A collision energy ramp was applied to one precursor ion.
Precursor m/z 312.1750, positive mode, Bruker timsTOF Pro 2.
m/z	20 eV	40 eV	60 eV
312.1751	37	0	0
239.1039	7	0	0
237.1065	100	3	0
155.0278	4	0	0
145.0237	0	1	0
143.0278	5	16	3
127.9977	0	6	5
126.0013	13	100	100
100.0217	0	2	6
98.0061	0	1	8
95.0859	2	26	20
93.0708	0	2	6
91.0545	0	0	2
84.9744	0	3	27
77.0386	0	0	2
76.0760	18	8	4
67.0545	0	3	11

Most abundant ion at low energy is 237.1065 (C12H17N2OS+); at high energy it is 126.0013 (C5H4NOS+).
adduct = [M+H]+
fragments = 237.1065 C12H17N2OS+, 143.0278 C5H7N2OS+, 126.0013 C5H4NOS+, 95.0859 C7H11+, 76.0760 C3H10NO+, 67.0545 C5H7+
formula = C15H25N3O2S
smiles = Cc1nscc1C(=O)NCC1(N(C)CCO)CCCCC1
